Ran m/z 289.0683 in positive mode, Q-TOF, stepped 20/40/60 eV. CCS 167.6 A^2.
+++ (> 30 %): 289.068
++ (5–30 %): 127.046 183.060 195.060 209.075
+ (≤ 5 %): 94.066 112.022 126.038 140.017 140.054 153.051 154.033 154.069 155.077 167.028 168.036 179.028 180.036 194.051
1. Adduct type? [M+H]+
2. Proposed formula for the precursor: C11H17N2O3S2+
3. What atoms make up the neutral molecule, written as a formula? C11H16N2O3S2
4. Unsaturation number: 5
5. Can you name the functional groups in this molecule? amide, thiazole
6. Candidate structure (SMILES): CC(C)c1ncc(C(=O)N2CC(S(C)(=O)=O)C2)s1
